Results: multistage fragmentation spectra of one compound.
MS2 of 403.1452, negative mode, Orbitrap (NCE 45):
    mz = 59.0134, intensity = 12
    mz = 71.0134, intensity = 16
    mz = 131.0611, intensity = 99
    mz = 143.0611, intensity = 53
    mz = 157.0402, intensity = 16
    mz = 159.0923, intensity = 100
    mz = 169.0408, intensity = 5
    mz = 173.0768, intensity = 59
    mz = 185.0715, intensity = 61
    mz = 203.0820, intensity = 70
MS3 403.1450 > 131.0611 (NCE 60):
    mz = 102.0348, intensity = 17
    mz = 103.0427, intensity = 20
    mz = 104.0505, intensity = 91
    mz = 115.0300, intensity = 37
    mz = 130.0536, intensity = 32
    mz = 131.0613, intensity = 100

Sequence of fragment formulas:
C24H20FN2O3- -(C16H13FO3)-> C8H7N2-
Question: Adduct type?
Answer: [M-H]-
Question: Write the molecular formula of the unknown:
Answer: C24H21FN2O3
Question: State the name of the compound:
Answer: ONO-AE3-208
Question: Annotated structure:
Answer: CC(C(=O)Nc1cc(C#N)ccc1CCCC(=O)O)c1ccc(F)c2ccccc12
